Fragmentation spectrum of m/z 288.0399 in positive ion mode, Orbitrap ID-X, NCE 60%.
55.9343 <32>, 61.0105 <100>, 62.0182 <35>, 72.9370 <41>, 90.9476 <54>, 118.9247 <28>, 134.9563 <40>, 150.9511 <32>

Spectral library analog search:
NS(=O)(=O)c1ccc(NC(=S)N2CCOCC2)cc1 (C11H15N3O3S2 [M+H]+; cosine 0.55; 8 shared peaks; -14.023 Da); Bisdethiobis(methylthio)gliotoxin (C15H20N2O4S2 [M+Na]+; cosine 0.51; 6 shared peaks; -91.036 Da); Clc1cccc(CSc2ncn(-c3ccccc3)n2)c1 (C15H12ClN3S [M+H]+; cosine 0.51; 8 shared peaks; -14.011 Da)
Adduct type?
[M+Na]+
Monoisotopic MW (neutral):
265.0506
Which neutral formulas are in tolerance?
C13H12ClNO3 (+0.4 ppm), C12H4FN7 (-2.0 ppm), C9H10F3N3OS (+3.8 ppm), C7H13ClN5O2P (+4.3 ppm); 18 CHNOPSFCl formulas within 5 ppm
Suggest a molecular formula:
C13H12ClNO3
